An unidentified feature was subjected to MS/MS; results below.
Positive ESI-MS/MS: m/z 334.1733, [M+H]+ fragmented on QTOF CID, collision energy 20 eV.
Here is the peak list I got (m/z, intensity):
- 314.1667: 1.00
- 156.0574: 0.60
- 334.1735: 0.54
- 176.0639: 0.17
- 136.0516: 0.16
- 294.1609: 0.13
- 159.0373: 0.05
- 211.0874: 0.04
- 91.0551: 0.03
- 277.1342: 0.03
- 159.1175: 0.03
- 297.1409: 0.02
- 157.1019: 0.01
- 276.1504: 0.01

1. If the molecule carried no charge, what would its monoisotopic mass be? 333.1653
2. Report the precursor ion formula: C18H22F2N3O+
3. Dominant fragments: 314.1667 C18H21FN3O+; 294.1609 C18H20N3O+; 176.0639 C6H8F2N3O+; 156.0574 C6H7FN3O+; 136.0516 C6H6N3O+
4. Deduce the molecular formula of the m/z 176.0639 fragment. C6H8F2N3O+
5. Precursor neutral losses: FH (hydrogen fluoride) to 314.1667
6. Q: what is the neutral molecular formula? C18H21F2N3O
7. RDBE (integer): 9
8. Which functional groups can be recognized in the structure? amide, benzene ring, pyrazole
9. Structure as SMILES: Cn1ncc(C(=O)NC2CCCC2Cc2ccccc2)c1C(F)F
10. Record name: N-(2-benzylcyclopentyl)-5-(difluoromethyl)-1-methyl-1H-pyrazole-4-carboxamide
